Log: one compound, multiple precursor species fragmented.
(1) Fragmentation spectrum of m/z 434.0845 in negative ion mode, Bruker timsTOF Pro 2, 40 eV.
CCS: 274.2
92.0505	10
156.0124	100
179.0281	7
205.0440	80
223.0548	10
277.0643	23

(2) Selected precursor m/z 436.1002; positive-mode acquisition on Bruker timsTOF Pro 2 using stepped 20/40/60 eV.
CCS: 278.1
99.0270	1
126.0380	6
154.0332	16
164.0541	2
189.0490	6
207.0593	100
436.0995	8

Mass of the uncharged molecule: 435.0918 from 434.0845 as [M-H]-; 435.0929 from 436.1002 as [M+H]+.
formula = C19H21N3O5S2
fragments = from the [M-H]- precursor, 277.0643 C13H13N2O3S-; 223.0548 C10H11N2O2S-; 205.0440 C10H9N2OS-; 179.0281 C8H7N2OS-; 156.0124 C6H6NO2S-
smiles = Cc1sc2nc(C(C)OC(=O)CCNS(=O)(=O)c3ccccc3)[nH]c(=O)c2c1C
